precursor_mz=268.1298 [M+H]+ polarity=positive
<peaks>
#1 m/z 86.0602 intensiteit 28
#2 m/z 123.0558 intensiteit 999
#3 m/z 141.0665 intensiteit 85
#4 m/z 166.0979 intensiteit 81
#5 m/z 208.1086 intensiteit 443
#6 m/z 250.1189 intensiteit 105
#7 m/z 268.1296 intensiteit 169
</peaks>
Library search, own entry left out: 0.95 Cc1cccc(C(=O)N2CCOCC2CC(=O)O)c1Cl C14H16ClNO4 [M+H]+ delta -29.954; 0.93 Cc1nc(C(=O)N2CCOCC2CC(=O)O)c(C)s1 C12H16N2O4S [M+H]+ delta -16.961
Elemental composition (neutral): C12H17N3O4
Write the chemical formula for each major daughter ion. 250.1189 C12H16N3O3+; 208.1086 C10H14N3O2+; 166.0979 C8H12N3O+; 123.0558 C6H7N2O+
Which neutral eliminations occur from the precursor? H2O (water) to 250.1189, C2H4O2 (acetic acid) to 208.1086
2D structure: Cc1cc(C(=O)N2CCOCC2CC(=O)O)nn1C
What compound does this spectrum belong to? 2-[4-(1,5-dimethyl-1H-pyrazole-3-carbonyl)morpholin-3-yl]acetic acid
Instrument: Bruker timsTOF Pro 2
Energy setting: 20 eV
Collision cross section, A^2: 157.6
